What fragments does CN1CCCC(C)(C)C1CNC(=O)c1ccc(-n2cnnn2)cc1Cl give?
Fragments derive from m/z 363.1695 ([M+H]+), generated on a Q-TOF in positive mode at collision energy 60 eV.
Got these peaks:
Large (above 30% of base peak): [179.0019 123.9953]
Medium (5-30%): [151.0066 126.1285 111.1047 110.0969 96.0812]
Small (below 5%): [140.1438 116.0367 98.0969 96.9844]
Ion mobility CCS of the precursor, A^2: 191.7
